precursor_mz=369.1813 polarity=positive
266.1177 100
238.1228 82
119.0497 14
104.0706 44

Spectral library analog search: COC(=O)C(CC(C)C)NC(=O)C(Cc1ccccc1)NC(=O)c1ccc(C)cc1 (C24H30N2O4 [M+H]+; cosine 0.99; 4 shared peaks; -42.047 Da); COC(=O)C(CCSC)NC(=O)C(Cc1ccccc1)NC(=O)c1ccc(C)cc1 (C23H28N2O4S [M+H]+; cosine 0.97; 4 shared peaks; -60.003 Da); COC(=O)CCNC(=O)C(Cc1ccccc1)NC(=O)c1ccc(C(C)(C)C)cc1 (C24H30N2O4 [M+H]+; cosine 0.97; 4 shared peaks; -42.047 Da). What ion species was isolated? [M+H]+. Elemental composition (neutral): C21H24N2O4. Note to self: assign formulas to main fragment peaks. 266.1177 C17H16NO2+, 238.1228 C16H16NO+, 119.0497 C8H7O+, 104.0706 C4H10NO2+. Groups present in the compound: ester, amide, methoxy, benzene ring. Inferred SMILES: COC(=O)CCNC(=O)C(Cc1ccccc1)NC(=O)c1ccc(C)cc1. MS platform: Orbitrap ID-X. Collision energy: 15% (normalized).
